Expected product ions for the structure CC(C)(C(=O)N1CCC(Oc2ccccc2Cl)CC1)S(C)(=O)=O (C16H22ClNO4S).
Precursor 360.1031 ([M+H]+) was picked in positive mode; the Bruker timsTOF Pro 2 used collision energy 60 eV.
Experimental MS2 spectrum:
strong (>30%): 124.1125 [C8H14N+] 110.0966 [C7H12N+] 84.0809 [C5H10N+] 83.0729 [C5H9N+] 82.0654 [C5H8N+]
medium (5-30%): 252.1142 [C14H19ClNO+] 176.1071 [C11H14NO+] 152.1073 [C9H14NO+] 138.0922 [C8H12NO+] 125.1195 [C8H15N+] 112.0761 [C6H10NO+] 97.0891 [C6H11N+] 96.0809 [C6H10N+] 80.0493 [C5H6N+] 70.0652 [C4H8N+] 69.0337 [C4H5O+] 68.0497 [C4H6N+] 67.0543 [C5H7+]
Collision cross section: 179.8
